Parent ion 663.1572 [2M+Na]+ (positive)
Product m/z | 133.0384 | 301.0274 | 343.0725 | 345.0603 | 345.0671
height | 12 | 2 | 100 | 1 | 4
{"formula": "C15H16N2O4S", "smiles": "O=C(Nc1cccnc1O)c1ccccc1S(=O)(=O)C(C)C", "instrument": "Bruker timsTOF Pro 2", "collision_energy": "20/40/60 eV combined", "ccs": "237.1"}
